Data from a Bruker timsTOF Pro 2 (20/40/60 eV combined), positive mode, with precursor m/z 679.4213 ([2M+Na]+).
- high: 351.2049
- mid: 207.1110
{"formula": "C20H28N2O2", "precursor_ion": "C40H56N4NaO4+", "fragments": "351.2049 C20H28N2NaO2+, 207.1110 C9H16N2NaO2+", "groups": "amide, benzene ring", "smiles": "CCN(CC)C(=O)CCC(=O)N1CC2(CCC2)C1c1ccccc1"}
